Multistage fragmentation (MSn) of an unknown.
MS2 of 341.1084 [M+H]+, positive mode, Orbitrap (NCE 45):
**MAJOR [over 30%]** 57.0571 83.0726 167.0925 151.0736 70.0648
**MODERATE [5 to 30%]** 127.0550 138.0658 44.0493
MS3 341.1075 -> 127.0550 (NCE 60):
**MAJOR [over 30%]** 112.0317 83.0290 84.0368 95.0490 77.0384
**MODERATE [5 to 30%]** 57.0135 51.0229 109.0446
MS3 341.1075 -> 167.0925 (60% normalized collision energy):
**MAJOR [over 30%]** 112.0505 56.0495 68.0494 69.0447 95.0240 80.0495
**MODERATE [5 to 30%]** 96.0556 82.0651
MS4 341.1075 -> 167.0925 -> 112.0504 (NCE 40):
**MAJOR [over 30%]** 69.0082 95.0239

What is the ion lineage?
C14H18FN4O3S+ -(C7H7FO2S)-> C7H11N4O+ -(C3H5N)-> C4H6N3O+
Question: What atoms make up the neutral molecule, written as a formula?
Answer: C14H17FN4O3S
Question: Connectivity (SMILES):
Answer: Cc1cc(F)cc(S(=O)(=O)N2CCCC(c3n[nH]c(=O)[nH]3)C2)c1
Question: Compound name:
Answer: 5-[1-(3-fluoro-5-methylbenzenesulfonyl)piperidin-3-yl]-2,3-dihydro-1H-1,2,4-triazol-3-one
